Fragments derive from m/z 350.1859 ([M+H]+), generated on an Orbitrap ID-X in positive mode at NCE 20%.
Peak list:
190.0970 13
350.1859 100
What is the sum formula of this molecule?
C21H23N3O2
Fragment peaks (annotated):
190.0970 C10H12N3O+
Annotation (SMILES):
Cc1cc(=O)c(-c2noc(C(c3ccccc3)C(C)C)n2)c2n1CCC2
